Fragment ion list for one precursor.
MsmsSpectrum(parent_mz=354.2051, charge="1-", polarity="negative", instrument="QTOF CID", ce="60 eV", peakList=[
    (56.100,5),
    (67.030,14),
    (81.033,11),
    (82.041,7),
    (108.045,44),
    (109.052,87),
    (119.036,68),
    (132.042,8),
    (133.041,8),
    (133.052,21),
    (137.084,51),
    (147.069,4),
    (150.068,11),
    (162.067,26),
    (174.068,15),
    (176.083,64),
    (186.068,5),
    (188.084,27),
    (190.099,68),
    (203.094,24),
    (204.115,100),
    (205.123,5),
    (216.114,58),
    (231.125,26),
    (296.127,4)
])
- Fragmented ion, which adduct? [M-H]-
- Deduce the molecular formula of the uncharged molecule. C18H25N7O
- What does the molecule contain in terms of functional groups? phenol, aniline nitrogen, pyrrolidine, pyrimidine
- Give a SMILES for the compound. CCNc1nccnc1N1CCC(c2cc(O)nc(N3CCCC3)n2)C1
